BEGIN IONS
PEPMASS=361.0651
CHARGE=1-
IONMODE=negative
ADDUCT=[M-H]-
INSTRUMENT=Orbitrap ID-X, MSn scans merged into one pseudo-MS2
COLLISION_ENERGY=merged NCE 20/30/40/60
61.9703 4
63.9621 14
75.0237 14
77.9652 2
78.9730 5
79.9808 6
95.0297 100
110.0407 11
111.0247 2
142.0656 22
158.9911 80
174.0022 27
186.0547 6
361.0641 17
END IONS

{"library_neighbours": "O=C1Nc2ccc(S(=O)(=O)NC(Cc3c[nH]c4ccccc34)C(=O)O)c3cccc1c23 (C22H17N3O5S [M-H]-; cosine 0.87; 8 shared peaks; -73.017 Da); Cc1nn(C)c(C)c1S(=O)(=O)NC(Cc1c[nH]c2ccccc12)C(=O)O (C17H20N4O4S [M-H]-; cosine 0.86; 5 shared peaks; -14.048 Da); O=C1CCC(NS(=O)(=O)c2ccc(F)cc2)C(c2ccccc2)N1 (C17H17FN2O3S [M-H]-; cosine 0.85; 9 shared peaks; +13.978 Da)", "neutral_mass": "362.0737", "formula": "C17H15FN2O4S", "precursor_ion": "C17H14FN2O4S-", "smiles": "O=C(O)C(Cc1c[nH]c2ccccc12)NS(=O)(=O)c1ccc(F)cc1"}
